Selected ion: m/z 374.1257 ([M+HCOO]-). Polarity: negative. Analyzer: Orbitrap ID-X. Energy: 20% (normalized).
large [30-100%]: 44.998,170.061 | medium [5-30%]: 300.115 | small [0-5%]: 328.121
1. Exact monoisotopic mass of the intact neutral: 329.1277
2. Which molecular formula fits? C19H15N5O
3. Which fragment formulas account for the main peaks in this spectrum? 328.121 C19H14N5O-, 170.061 C11H8NO-
4. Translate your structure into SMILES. O=C(NCc1cn(-c2cccnc2)nn1)c1cccc2ccccc12
